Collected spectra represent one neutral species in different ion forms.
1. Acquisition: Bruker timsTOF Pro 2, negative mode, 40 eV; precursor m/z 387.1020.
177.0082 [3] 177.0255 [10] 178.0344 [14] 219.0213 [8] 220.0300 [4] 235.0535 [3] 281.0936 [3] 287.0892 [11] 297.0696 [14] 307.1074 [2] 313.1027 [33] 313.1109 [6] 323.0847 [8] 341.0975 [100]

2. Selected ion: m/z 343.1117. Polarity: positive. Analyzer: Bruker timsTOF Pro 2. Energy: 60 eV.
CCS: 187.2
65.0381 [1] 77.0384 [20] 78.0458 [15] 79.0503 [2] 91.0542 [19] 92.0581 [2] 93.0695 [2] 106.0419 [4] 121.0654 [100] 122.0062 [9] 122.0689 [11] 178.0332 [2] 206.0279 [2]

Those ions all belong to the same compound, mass 342.1038 from 387.1020 as [M+HCOO]-, 342.1044 from 343.1117 as [M+H]+.
Q: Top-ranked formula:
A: C18H18N2O3S
Q: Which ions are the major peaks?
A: from the [M+H]+ precursor, 122.0062 C6H4NS+, 121.0654 C8H9O+, 91.0542 C7H7+, 78.0458 C6H6+, 77.0384 C6H5+
Q: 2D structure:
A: COc1ccc(CNC(=O)c2ccc3c(c2)NC(=O)C(C)S3)cc1
